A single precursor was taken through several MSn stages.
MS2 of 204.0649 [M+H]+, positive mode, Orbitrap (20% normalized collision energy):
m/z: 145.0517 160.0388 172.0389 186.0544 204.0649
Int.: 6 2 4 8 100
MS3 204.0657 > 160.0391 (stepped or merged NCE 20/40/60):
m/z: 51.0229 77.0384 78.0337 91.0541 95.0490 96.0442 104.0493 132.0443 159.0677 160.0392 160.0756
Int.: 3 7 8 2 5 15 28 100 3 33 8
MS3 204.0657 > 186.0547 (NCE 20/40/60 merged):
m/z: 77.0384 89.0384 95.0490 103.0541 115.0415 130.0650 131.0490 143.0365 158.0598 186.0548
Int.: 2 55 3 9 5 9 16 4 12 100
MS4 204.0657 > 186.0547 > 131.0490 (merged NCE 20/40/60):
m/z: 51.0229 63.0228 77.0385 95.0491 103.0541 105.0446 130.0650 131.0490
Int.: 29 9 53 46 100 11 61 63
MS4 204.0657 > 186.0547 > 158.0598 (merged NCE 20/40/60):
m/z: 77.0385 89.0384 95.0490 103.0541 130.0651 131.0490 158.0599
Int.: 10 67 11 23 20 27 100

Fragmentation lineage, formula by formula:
C11H10NO3+ -(C2H4O)-> C9H6NO2+
C11H10NO3+ -(H2O)-> C11H8NO2+ -(C2HNO)-> C9H7O+
C11H10NO3+ -(H2O)-> C11H8NO2+ -(CO)-> C10H8NO+
Formula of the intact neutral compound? C11H9NO3. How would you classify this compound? Organoheterocyclic compounds > Isoquinolines and derivatives. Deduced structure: Cn1cc(C(=O)O)c2ccccc2c1=O.
